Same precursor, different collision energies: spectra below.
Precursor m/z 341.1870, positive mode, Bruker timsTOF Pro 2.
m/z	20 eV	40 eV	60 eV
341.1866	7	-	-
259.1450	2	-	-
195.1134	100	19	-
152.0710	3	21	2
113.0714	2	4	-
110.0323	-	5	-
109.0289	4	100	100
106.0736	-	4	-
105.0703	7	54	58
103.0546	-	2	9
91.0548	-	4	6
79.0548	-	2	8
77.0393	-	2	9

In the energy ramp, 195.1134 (C10H15N2O2+) starts as the base peak and 109.0289 (C6H5O2+) ends as it.
1. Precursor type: [M+H]+
2. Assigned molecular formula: C20H24N2O3
3. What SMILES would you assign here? Cc1ccc(C(=O)N2CCN(C(=O)CC(C)c3ccccc3)CC2)o1
